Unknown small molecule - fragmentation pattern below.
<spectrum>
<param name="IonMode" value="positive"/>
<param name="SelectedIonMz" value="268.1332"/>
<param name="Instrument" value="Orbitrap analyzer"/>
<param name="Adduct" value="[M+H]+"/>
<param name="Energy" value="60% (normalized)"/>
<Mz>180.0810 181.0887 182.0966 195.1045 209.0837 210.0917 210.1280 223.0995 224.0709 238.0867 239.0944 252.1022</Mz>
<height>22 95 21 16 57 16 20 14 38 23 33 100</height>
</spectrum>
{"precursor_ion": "C17H18NO2+", "formula": "C17H17NO2", "rdbe": "10", "name": "HLY78", "smiles": "CCc1cccc2c1N(C)Cc1cc3c(cc1-2)OCO3"}
